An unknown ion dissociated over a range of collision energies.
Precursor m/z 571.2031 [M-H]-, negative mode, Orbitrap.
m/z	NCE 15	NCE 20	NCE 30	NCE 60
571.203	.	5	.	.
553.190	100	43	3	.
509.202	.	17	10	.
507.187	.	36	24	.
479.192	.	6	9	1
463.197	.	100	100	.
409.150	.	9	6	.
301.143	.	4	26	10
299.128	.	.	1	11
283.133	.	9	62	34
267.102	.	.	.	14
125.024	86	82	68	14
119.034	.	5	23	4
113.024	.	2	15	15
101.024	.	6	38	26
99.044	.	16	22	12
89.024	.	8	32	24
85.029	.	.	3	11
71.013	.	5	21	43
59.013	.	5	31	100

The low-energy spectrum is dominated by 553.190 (C26H33O13-), the high-energy spectrum by 59.013 (C2H3O2-).
Fragments	553.190 C26H33O13-, 509.202 C25H33O11-, 507.187 C25H31O11-, 463.197 C24H31O9-, 301.143 C18H21O4-, 299.128 C18H19O4-, 283.133 C18H19O3-, 267.102 C17H15O3-
Formula	C26H36O14
Class	Lipids and lipid-like molecules / Prenol lipids
Name	Eurycomanol 2-O-
Smiles	C=C1C(O)C2(O)OCC34C(CC5C(C)=CC(OC6OC(CO)C(O)C(O)C6O)C(O)C5(C)C23)OC(=O)C(O)C14O
Reported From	Eurycoma longifolia
